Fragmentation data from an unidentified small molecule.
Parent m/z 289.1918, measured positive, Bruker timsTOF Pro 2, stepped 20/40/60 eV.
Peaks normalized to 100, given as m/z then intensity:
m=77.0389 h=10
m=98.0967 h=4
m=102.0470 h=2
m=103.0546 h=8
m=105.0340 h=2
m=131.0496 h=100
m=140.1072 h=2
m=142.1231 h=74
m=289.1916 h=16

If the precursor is [M+H]+, then M = 289.1918 - 1.0073 = 288.1845 Da.
11 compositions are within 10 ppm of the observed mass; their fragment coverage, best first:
C17H24N2O2 +2.6 ppm, 100%
C10H21FN8O +7.9 ppm, 45%
C14H25FN2O3 -1.4 ppm, 39%
C14H28N2O2S -9.1 ppm, 39%
C10H24N8S +0.2 ppm, 7%
Fragment-based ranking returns C17H24N2O2; error = +2.6 ppm, RDBE = 7.
Explaining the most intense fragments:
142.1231 C8H16NO+, loss of C9H9NO
131.0496 C9H7O+, loss of C8H18N2O
103.0546 C8H7+, loss of C9H18N2O2
98.0967 C6H12N+, loss of C11H13NO2
77.0389 C6H5+, loss of C11H20N2O2; phenyl
Cleaved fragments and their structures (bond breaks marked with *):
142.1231 *CC1CCN(CCO)CC1
131.0496 *Cc1cc2ccccc2o1
Candidate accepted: OCCN1CCC(CNCc2cc3ccccc3o2)CC1, C17H24N2O2.
